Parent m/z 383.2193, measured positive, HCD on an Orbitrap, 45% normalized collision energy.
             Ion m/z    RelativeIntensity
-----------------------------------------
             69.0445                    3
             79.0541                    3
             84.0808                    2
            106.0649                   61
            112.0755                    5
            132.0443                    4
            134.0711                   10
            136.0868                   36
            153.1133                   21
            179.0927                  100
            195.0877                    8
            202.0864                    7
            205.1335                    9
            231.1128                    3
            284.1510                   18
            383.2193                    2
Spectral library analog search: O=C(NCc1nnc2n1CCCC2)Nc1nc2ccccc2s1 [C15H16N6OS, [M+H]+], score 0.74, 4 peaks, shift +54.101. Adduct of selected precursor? [M+H]+. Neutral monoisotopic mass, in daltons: 382.2117. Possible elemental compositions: C11H28FN10O2P (+0.5 ppm), C18H35ClO6 (-0.5 ppm), C20H26N6O2 (+0.8 ppm), C15H29F3N6S (-1.6 ppm); 29 CHNOPSFCl formulas within 5 ppm. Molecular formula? C20H26N6O2. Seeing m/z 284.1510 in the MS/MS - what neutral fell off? C5H9NO. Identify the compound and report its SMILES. Cc1nnc2n1CC(NC(=O)Nc1cccc(CN3CCCCC3=O)c1)CC2.
